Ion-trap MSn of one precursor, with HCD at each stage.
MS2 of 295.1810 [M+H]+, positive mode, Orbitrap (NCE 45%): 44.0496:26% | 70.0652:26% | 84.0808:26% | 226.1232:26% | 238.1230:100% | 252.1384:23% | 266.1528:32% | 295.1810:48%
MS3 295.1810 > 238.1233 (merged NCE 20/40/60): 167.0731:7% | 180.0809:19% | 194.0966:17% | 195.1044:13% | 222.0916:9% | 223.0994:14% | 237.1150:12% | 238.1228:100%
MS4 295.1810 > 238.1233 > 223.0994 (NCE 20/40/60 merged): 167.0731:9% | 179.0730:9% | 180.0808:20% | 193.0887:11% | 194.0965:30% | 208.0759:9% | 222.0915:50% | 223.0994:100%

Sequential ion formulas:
C19H23N2O+ -(C3H7N)-> C16H16NO+ -(CH3)-> C15H13NO+
1. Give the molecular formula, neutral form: C19H22N2O
2. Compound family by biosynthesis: Alkaloids > Tryptophan alkaloids > Aspidosperma type
3. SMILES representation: CCC12CCCN3CCc4c(n(c5ccccc45)C(=O)C1)C32
4. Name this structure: eburnamonine
